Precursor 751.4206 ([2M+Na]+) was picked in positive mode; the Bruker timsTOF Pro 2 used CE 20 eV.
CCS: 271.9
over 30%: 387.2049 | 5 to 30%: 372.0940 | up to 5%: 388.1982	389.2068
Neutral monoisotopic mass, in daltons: 364.2151. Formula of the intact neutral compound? C23H28N2O2. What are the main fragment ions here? 387.2049 C23H28N2NaO2+.
